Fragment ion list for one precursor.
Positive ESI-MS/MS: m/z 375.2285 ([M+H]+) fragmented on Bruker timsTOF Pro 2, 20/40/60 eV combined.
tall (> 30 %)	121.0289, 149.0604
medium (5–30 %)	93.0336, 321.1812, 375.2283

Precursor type [M+H]+; M(neutral) = 375.2285 - 1.0073 = 374.2212 Da.
Mass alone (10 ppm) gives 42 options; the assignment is C21H30N2O4, error +1.8 ppm, RDBE 8.
Taking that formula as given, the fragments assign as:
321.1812 C17H25N2O4+, loss of C4H6
149.0604 C9H9O2+, loss of C12H22N2O2
121.0289 C7H5O2+, loss of C14H26N2O2
93.0336 C6H5O+, loss of C15H26N2O3
Substructures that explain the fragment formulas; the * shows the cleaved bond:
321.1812 *OC(C)C(=O)NC1CCN(C(=O)c2ccc(OCC)cc2)CC1
149.0604 *C(=O)c1ccc(OCC)cc1
121.0289 *Oc1ccc(C(*)=O)cc1
93.0336 *Oc1ccc(*)cc1
The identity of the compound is C1(NC(=O)C(C)OCC2CC2)CCN(C(=O)c2ccc(OCC)cc2)CC1, formula C21H30N2O4.
Isomeric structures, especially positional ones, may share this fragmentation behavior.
